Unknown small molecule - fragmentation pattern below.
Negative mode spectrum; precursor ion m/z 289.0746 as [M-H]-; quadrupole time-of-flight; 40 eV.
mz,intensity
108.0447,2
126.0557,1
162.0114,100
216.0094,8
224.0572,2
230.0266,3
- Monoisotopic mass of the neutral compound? 290.0822
- Composition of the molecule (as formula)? C15H15ClN2O2
- RDB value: 9
- Structure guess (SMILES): CC(O)C1(NC(=O)c2ccnc3cc(Cl)ccc23)CC1
